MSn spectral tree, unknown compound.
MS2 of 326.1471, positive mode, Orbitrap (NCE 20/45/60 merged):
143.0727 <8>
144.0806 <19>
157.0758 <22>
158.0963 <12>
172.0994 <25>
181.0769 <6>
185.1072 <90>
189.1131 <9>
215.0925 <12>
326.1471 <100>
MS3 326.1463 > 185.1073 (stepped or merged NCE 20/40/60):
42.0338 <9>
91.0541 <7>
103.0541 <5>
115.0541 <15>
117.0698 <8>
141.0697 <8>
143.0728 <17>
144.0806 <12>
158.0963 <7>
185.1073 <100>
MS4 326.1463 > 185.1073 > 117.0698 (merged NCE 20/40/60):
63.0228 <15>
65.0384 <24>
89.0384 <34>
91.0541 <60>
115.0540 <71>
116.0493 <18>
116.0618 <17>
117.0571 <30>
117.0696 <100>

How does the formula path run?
C16H19F3N3O+ -(C4H6F3NO)-> C12H13N2+
Q: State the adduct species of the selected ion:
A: [M+H]+
Q: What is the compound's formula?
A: C16H18F3N3O
Q: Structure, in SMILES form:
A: Cn1nccc1-c1ccc(CCNC(=O)CCC(F)(F)F)cc1
